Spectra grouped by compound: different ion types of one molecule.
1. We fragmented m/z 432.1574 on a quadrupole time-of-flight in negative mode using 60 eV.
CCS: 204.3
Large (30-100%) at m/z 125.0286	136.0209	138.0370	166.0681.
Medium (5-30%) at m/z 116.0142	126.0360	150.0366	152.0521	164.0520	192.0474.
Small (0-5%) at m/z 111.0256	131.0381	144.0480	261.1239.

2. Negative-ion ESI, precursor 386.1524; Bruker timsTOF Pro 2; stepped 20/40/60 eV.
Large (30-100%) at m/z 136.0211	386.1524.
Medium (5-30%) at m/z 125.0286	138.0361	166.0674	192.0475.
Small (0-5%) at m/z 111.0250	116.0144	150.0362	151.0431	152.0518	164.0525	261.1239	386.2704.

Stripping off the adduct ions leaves 387.1592 from 432.1574 as [M+HCOO]-; 387.1597 from 386.1524 as [M-H]-.
Provide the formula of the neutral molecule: C20H22FN3O4. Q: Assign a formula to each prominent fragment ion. from the [M-H]- precursor, 192.0475 C10H7FNO2-; 166.0674 C9H9FNO-; 138.0361 C7H5FNO-; 136.0211 C7H3FNO-; 125.0286 C6H4FNO-. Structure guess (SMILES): c1(C(=O)N2CCC(NC(=O)CN3CCOc4cc(F)ccc43)CC2)ccco1.
